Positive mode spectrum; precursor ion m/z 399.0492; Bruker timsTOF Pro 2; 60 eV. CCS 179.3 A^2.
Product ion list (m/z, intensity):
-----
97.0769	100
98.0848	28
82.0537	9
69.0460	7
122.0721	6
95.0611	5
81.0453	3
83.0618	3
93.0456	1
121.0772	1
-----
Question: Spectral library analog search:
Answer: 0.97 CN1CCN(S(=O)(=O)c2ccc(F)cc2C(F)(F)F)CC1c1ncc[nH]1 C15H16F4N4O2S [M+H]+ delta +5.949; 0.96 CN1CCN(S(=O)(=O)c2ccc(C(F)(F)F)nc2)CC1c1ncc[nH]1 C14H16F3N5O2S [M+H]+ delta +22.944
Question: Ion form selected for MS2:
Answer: [M+H]+
Question: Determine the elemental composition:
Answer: C15H19BrN4O2S
Question: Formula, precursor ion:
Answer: C15H20BrN4O2S+
Question: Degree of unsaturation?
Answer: 8
Question: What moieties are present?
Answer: tertiary amine, sulfonamide, benzene ring, piperazine, imidazole, aryl bromide
Question: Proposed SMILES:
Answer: Cc1c(Br)cccc1S(=O)(=O)N1CCN(C)C(c2ncc[nH]2)C1
